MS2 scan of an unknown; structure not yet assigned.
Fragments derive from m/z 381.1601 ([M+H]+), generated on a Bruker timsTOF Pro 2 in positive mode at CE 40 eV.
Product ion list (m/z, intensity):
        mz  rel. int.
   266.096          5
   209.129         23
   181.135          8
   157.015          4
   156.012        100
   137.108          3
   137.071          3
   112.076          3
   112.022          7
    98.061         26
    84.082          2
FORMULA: C17H24N4O4S
SMILES: CC(NC(=O)C1CCCN(C(=O)N2CCCC2)C1)c1ncc(C(=O)O)s1
NAME: 2-(1-{[1-(pyrrolidine-1-carbonyl)piperidin-3-yl]formamido}ethyl)-1,3-thiazole-5-carboxylic acid
